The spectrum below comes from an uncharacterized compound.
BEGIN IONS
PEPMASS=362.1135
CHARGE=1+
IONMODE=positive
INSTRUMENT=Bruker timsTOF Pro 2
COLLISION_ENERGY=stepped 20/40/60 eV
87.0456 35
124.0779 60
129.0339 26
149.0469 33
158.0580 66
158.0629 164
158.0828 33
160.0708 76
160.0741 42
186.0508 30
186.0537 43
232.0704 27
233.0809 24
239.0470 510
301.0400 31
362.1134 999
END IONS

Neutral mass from [M+Na]+: 362.1135 - 22.9892 = 339.1243 Da.
Accurate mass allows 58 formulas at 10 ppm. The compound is C15H21N3O4S (-2.9 ppm, 7 rings plus double bonds).
Diagnostic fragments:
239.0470 C8H12N2NaO3S+, loss of C7H9NO
160.0741 C8H11NNaO+, loss of C7H10N2O3S
158.0629 C7H12NOS+, loss of C8H9N2NaO3
158.0580 C8H9NNaO+, loss of C7H12N2O3S
The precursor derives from N-[1-(3,5-dimethyl-1,2-oxazol-4-yl)ethyl]-2-(furan-2-yl)pyrrolidine-1-sulfonamide (C15H21N3O4S), SMILES Cc1noc(C)c1C(C)NS(=O)(=O)N1CCCC1c1ccco1.
